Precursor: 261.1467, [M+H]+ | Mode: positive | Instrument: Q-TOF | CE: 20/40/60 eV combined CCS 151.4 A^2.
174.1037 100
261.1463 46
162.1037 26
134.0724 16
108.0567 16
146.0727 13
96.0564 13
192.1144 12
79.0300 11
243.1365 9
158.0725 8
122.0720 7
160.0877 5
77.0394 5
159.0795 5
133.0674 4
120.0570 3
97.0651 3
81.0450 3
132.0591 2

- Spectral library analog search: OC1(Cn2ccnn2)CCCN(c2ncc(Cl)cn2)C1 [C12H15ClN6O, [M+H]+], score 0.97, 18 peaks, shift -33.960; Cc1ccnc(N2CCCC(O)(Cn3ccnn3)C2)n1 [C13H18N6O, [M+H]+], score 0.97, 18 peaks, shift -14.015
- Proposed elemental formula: C12H16N6O
- Going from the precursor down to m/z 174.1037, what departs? C2H5N3O
- How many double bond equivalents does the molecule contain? 8
- Functional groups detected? alcohol; piperidine; pyrimidine
- Predicted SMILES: c1ccnc(N2CCCC(O)(Cn3ccnn3)C2)n1
